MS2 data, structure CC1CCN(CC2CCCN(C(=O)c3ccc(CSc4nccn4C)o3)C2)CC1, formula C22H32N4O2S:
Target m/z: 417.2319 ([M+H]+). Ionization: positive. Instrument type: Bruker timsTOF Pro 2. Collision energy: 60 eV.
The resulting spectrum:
112.112 999 C7H14N+
109.029 584 C6H5O2+
110.097 522 C7H12N+
81.034 288 C5H5O+
70.065 149 C4H8N+
96.081 91 C6H10N+
98.097 71 C6H12N+
152.144 71 C10H18N+
CCS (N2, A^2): 196.7
